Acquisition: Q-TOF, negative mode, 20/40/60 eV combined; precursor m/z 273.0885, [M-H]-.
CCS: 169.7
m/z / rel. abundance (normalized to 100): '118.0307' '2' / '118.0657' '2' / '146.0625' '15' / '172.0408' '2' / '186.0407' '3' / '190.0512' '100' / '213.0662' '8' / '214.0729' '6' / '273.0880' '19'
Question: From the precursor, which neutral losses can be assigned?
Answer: C2H4O2 (acetic acid) to 213.0662
Question: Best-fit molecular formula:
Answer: C14H14N2O4
Question: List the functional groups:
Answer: carboxylic acid; amide; benzene ring
Question: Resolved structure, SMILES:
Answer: Cc1cc(C(=O)Nc2ccc(CCC(=O)O)cc2)on1
